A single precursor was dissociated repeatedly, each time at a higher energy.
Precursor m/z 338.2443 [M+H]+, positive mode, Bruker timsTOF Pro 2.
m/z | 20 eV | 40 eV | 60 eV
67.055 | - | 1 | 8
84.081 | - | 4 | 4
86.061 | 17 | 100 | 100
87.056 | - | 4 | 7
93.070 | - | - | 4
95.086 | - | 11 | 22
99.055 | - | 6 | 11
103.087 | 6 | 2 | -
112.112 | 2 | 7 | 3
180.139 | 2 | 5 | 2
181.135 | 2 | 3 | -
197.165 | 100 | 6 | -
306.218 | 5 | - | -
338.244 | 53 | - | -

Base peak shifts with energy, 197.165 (C11H21N2O+) first, then 86.061 (C4H8NO+) at the top of the ramp.
Write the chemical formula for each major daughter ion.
197.165 C11H21N2O+; 99.055 C4H7N2O+; 95.086 C7H11+; 86.061 C4H8NO+
Which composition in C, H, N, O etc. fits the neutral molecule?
C18H31N3O3
Report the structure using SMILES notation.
COC1CCCC1NC(=O)N1CCN(C(C)=O)C2(CCCCC2)C1
Best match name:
1-acetyl-N-[(1R,2R)-2-methoxycyclopentyl]-1,4-diazaspiro[5.5]undecane-4-carboxamide
